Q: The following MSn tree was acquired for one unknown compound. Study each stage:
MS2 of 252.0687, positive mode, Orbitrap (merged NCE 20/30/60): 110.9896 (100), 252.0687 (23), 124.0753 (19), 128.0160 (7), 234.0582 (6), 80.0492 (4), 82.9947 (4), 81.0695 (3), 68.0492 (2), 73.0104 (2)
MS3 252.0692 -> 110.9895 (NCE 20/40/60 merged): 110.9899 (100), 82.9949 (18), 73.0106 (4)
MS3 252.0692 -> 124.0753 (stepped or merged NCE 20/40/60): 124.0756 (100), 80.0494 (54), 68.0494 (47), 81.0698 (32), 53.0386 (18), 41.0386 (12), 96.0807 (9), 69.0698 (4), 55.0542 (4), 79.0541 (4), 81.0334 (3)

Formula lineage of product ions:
C12H14NO3S+ -(C7H11NO2)-> C5H3OS+
C12H14NO3S+ -(C5H4O2S)-> C7H10NO+
{"adduct": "[M+H]+", "formula": "C12H13NO3S", "smiles": "O=C(O)C1CC2CCC1N2C(=O)c1ccsc1"}
